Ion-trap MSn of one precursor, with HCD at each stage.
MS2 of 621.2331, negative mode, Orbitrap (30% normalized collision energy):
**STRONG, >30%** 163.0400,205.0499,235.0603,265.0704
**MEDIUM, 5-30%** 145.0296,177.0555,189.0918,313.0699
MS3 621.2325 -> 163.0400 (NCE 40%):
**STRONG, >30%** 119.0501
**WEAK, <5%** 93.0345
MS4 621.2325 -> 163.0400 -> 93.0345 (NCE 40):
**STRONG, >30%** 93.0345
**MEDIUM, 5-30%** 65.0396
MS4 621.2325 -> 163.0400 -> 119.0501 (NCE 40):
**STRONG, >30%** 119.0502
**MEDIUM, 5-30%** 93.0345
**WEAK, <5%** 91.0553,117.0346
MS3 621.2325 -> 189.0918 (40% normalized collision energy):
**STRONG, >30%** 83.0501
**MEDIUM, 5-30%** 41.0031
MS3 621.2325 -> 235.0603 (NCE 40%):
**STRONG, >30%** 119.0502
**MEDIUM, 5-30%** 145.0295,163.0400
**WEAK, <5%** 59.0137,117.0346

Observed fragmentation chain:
C34H37O11- -(C25H30O8)-> C9H7O3- -(C3H2O2)-> C6H5O-
C34H37O11- -(C25H30O8)-> C9H7O3- -(CO2)-> C8H7O-
C34H37O11- -(C22H24O9)-> C12H13O2-
C34H37O11- -(C22H26O6)-> C12H11O5-
adduct: [M-H]-
formula: C34H38O11
class: Linear diarylheptanoids
smiles: O=C(CCc1ccc(O)cc1)CC(CCc1ccc(O)cc1)OC1OC(COC(=O)C=Cc2ccc(O)cc2)C(O)C(O)C1O
